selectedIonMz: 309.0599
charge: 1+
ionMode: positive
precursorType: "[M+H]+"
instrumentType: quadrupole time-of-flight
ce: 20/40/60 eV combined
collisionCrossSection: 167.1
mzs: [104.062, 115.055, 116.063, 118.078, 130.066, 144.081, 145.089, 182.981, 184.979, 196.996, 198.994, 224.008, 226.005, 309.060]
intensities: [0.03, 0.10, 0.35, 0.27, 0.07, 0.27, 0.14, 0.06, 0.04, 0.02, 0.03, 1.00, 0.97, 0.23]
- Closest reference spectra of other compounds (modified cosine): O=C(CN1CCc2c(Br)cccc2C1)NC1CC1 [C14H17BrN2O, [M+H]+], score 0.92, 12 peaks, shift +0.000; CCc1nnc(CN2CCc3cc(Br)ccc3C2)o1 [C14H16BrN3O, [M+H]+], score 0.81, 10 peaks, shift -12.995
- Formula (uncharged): C14H17BrN2O
- Annotated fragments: 224.008 C10H11BrN+, 144.081 C10H10N+, 116.063 C9H8+
- Compound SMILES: O=C(CN1CCc2cc(Br)ccc2C1)NC1CC1
- Compound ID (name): 2-(6-bromo-1,2,3,4-tetrahydroisoquinolin-2-yl)-N-cyclopropylacetamide
